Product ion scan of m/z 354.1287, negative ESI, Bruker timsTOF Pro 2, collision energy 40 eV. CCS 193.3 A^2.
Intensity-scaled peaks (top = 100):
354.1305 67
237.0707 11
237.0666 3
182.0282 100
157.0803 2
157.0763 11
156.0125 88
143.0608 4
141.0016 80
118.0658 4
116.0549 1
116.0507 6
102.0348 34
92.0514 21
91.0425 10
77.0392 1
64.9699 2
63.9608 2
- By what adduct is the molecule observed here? [M-H]-
- What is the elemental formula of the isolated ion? C19H20N3O2S-
- Which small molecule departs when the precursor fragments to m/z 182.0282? C11H12N2
- Give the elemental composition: C19H21N3O2S
- What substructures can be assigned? tertiary amine; nitrile; sulfonamide; benzene ring; piperidine
- Predicted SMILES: c1ccc(CN2CCC(NS(=O)(=O)c3ccccc3)CC2)cc1C#N
